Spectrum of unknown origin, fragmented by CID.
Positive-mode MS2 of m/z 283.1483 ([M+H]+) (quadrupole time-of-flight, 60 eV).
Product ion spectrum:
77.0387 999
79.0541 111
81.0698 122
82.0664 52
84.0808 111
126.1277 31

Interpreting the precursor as [M+H]+ gives M = 283.1483 - 1.0073, i.e. 282.1410 Da.
Accurate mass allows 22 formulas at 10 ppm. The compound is C14H22N2O2S (+2.9 ppm, 5 rings plus double bonds).
Reading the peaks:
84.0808 C5H10N+, loss of C9H13NO2S
82.0664 C5H8N+, loss of C9H15NO2S
81.0698 C6H9+, loss of C8H14N2O2S
79.0541 C6H7+, loss of C8H16N2O2S
77.0387 C6H5+, loss of C8H18N2O2S; phenyl
Annotation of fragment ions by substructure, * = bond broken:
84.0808 *CCC(*)N(C)C
82.0664 *CCC(*)N(C)C
81.0698 *C1CCCCC1*
79.0541 *c1ccccc1
We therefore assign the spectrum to CN(C)C1CCCCC1NS(=O)(=O)c1ccccc1, a compound of formula C14H22N2O2S.
